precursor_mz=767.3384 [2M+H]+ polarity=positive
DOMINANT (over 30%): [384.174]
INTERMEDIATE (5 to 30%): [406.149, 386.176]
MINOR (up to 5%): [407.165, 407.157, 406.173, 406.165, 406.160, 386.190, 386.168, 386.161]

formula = C21H25N3O2S
fragments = 384.174 C21H26N3O2S+
instrument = Bruker timsTOF Pro 2
collision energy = 20 eV
ccs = 266.9
